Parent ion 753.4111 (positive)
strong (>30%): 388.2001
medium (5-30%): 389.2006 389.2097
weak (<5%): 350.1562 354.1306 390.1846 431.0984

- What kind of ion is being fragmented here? [2M+Na]+
- Uncharged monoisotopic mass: 365.2103
- What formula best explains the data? C22H27N3O2
- Instrument: Bruker timsTOF Pro 2
- Collision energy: 20/40/60 eV combined
